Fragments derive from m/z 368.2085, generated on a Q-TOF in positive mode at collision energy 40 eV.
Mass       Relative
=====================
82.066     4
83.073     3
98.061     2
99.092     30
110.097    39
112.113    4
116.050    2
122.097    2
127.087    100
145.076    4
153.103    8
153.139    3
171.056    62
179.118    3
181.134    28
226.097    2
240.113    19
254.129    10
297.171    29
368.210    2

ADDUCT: [M+H]+
FORMULA: C20H25N5O2
SMILES: CN1CCC(N2CCC(NC(=O)c3ccnn3-c3ccccc3)CC2)C1=O
